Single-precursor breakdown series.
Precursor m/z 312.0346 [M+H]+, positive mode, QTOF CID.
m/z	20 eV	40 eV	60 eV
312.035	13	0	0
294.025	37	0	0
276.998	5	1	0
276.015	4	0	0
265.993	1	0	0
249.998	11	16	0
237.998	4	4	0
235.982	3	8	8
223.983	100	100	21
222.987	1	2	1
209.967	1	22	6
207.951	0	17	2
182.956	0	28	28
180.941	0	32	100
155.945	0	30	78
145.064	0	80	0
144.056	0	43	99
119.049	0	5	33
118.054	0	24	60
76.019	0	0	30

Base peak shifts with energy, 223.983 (C8H7BrN3+) first, then 180.941 (C6H2BrN2+) at the top of the ramp.
{"fragments": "294.025 C12H13BrN3O+, 249.998 C10H9BrN3+, 223.983 C8H7BrN3+, 209.967 C7H5BrN3+, 207.951 C7H3BrN3+, 182.956 C6H4BrN2+, 180.941 C6H2BrN2+, 155.945 C5H3BrN+", "formula": "C12H14BrN3O2", "smiles": "CC(O)C1CN(c2ncc(Br)cc2C#N)CCO1", "name": "5-bromo-2-[2-(1-hydroxyethyl)morpholin-4-yl]pyridine-3-carbonitrile"}
